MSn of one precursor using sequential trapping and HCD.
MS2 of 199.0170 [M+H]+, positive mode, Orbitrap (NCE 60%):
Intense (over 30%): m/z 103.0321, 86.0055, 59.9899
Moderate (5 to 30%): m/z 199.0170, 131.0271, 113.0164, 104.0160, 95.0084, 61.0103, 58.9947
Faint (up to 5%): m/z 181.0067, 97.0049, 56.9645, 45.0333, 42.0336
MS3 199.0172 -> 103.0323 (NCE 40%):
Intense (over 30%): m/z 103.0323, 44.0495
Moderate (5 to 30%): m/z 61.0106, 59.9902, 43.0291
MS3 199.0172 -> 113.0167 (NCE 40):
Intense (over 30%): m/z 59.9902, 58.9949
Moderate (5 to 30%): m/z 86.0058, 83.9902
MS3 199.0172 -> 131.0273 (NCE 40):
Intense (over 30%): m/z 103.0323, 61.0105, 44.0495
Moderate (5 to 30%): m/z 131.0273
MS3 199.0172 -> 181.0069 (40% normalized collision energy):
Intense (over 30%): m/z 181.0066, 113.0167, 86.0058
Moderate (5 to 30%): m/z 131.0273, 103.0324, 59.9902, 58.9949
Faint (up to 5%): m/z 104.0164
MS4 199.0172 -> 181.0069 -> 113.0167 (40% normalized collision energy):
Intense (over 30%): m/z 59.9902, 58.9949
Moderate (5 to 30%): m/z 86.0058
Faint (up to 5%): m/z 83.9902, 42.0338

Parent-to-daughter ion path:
C7H7N2O3S+ -(C3H2O3)-> C4H5N2S+
C7H7N2O3S+ -(H2O)-> C7H5N2O2S+ -(C3O2)-> C4H5N2S+
Formula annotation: C7H6N2O3S
Structure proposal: O=C(O)c1cnc2n(c1=O)CCS2
